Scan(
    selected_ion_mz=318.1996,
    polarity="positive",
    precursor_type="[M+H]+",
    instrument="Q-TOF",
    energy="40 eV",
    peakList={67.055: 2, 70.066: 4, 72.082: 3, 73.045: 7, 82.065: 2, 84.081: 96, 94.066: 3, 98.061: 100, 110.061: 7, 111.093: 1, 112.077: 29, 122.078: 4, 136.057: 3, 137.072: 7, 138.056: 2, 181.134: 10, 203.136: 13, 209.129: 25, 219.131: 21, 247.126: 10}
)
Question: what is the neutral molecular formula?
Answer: C15H25F2N3O2
Question: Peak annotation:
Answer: 112.077 C6H10NO+, 98.061 C5H8NO+, 84.081 C5H10N+
Question: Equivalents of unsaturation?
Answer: 4
Question: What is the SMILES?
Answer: CCC(NC(=O)C1CCCN(C(=O)N2CCCC2)C1)C(F)F
